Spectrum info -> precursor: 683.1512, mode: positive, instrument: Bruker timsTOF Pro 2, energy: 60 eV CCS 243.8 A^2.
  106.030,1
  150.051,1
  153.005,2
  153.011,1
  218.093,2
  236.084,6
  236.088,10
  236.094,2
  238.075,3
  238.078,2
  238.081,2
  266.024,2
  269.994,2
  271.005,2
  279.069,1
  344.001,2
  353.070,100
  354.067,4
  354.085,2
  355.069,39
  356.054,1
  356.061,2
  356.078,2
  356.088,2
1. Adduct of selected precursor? [2M+Na]+
2. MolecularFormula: C14H19ClN2O3S
3. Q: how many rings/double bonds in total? 6
4. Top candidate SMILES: Cc1ccc(C(=O)N(CCNS(C)(=O)=O)C2CC2)c(Cl)c1
